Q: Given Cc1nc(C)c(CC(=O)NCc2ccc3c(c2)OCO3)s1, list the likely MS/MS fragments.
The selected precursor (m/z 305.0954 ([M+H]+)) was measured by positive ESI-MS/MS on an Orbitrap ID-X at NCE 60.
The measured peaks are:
Ion m/z	relative abundance	Annotation
68.049	44
70.995	23
79.054	68	C6H7+
85.010	44
86.018	28
87.026	24
95.049	32	C6H7O+
105.033	25	C7H5O+
107.049	32	C7H7O+
113.005	35
126.037	159	C6H8NS+
127.045	762	C6H9NS+
135.044	999	C8H7O2+
154.032	369	C7H8NOS+
171.059	127	C7H11N2OS+
305.096	41	C15H17N2O3S+
